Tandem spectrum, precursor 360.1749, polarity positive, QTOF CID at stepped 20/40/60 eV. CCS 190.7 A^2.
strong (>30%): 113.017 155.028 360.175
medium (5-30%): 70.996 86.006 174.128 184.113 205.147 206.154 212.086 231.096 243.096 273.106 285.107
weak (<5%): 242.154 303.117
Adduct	[M+H]+
Neutral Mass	359.1667
Formula	C19H25N3O2S
Groups	amide; tertiary amine; benzene ring; morpholine; thiazole
Smiles	CC(=O)Nc1nc(CN2CC(c3cc(C)ccc3C)OCC2C)cs1
Name	N-(4-{[2-(2,5-dimethylphenyl)-5-methylmorpholin-4-yl]methyl}-1,3-thiazol-2-yl)acetamide
